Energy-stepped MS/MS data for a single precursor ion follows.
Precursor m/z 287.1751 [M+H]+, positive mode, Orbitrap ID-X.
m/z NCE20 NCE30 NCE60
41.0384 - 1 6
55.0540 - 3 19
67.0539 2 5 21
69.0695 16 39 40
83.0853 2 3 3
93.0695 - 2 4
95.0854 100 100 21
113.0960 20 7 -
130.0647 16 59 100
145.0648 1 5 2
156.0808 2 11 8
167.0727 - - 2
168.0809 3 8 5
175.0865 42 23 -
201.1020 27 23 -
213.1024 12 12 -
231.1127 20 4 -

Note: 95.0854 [C7H11+] is the top peak at low CE, replaced by 130.0647 [C9H8N+] once the energy is high.
Formula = C17H22N2O2
Smiles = CC1(C)CC(NC(=O)Cn2ccc3ccccc32)CCO1
